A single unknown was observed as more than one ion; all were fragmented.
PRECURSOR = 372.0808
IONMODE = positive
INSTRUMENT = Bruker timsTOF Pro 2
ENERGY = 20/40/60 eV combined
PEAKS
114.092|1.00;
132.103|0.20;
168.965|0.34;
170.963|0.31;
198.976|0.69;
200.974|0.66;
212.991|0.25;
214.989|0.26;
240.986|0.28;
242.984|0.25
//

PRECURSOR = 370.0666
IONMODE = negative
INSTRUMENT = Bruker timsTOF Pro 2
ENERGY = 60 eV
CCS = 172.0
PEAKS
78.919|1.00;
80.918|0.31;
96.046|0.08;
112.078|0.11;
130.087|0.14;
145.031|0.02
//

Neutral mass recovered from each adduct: 371.0735 from 372.0808 as [M+H]+, 371.0739 from 370.0666 as [M-H]-.
- Predicted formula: C16H22BrNO4
- Fragment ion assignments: from the [M-H]- precursor, 130.087 C6H12NO2-, 112.078 C6H10NO-, 96.046 C5H6NO-, 78.919 Br-
- Elucidated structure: COc1ccc(Br)cc1CCC(=O)NC(C)(C)CCC(=O)O
